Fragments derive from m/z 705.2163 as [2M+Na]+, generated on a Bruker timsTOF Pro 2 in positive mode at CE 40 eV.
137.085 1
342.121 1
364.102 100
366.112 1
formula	C16H15N5O4
fragments	364.102 C16H15N5NaO4+
rdbe	12
smiles	COc1ccc(C)cc1NC(=O)Cn1c(-c2cnccn2)noc1=O
